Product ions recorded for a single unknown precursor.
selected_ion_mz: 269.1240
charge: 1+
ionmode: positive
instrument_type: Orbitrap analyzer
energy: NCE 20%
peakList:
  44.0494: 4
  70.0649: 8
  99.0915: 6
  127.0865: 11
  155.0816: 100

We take [M+H]+, so the intact neutral weighs 269.1240 - 1.0073 = 268.1167 Da.
Within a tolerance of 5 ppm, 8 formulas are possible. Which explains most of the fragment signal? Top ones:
C9H18F2N4OS -0.8 ppm, 23%
C11H16N4O4 -1.6 ppm, 100%
C11H19ClF2N2O +4.9 ppm, 23%
Annotation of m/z 155.0816 as C7H11N2O2+ requires C11H16N4O4; C9H18F2N4OS cannot supply it.
Assigned: C11H16N4O4; ppm error -1.6; rings + double bonds 6.
The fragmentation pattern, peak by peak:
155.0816 C7H11N2O2+, loss of C4H6N2O2
127.0865 C6H11N2O+, loss of C5H6N2O3
99.0915 C5H11N2+, loss of C6H6N2O4
70.0649 C4H8N+, loss of C7H9N3O4
44.0494 C2H6N+, loss of C9H11N3O4
The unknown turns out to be Dexrazoxane; its formula is C11H16N4O4 and its SMILES is CC(CN1CC(=O)NC(=O)C1)N1CC(=O)NC(=O)C1.
Class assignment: Amino acids, peptides, and analogues
